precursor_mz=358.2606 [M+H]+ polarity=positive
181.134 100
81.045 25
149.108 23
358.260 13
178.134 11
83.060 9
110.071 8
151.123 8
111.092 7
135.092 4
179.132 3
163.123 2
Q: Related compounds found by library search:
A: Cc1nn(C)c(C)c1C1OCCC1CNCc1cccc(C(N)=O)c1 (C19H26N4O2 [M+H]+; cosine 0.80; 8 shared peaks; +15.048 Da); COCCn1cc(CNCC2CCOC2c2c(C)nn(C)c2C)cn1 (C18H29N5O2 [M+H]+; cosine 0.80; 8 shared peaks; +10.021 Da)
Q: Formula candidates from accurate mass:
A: C20H31N5O (+1.3 ppm), C19H36ClN3O (-3.8 ppm), C14H33F2N5O3 (-5.1 ppm), C20H36FNOS (+8.8 ppm); 12 CHNOPSFCl formulas within 10 ppm
Q: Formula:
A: C20H31N5O
Q: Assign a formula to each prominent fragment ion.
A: 181.134 C10H17N2O+; 149.108 C9H13N2+; 81.045 C4H5N2+
Q: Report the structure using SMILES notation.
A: Cc1nn(C)c(C)c1C1OCCC1CNCc1ccnn1C1CCCC1
Q: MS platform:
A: Bruker timsTOF Pro 2
Q: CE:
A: stepped 20/40/60 eV
Q: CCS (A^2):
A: 181.8
